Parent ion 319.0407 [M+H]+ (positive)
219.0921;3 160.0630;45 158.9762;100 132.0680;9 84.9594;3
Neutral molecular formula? C16H12Cl2N2O
Which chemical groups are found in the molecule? benzene ring, aryl chloride
Structure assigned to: 1-(2,6-dichlorobenzyl)-3-methyl-2(1H)-quinoxalinone
Compound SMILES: Cc1nc2ccccc2n(Cc2c(Cl)cccc2Cl)c1=O
Instrument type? Orbitrap ID-X
Which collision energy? NCE 45
